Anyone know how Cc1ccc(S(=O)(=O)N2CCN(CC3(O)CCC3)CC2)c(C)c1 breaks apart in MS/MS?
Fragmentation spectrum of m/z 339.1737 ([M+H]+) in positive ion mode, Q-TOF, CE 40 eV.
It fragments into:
{82.0662, 10} = C5H8N+
{85.0771, 18} = C4H9N2+
{96.0814, 9} = C6H10N+
{99.0926, 84} = C5H11N2+
{110.0973, 24} = C7H12N+
{123.0924, 100} = C7H11N2+
{124.1129, 10} = C8H14N+
{137.1080, 11} = C8H13N2+
{151.1236, 20} = C9H15N2+
{152.1310, 15} = C9H16N2+
{293.1326, 49} = C15H21N2O2S+
{321.1638, 18} = C17H25N2O2S+
